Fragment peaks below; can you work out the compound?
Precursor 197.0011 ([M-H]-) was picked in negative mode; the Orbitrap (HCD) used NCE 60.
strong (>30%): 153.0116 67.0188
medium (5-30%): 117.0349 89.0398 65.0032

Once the [M-H]- adduct is accounted for, M = 197.0011 + 1.0073 = 198.0084 Da.
Formula: C9H7ClO3, 0.0 ppm, RDBE 6 (one of 8 candidates at 5 ppm).
Product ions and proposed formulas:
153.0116 C8H6ClO-, loss of carbon dioxide (CO2)
117.0349 C8H5O-, loss of CHClO2
89.0398 C7H5-, loss of C2HClO3
Each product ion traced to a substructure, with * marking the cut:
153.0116 *C1Cc2cc(Cl)ccc2O1
117.0349 *c1ccc2c(c1)CC(*)O2
Record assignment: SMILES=OC(=O)C1Cc2cc(Cl)ccc2O1; formula=C9H7ClO3
Alternative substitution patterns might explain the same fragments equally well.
